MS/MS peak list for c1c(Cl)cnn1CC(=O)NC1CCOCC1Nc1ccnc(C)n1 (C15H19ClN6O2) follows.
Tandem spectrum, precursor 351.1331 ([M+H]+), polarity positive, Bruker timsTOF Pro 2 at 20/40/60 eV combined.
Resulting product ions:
{83.049, 17} {93.045, 8} {110.072, 24} {115.007, 12} {122.072, 12} {162.103, 11}
{192.113, 16} {219.124, 11} {231.124, 10} {333.123, 13} {351.133, 100}
Ion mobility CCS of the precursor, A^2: 182.1
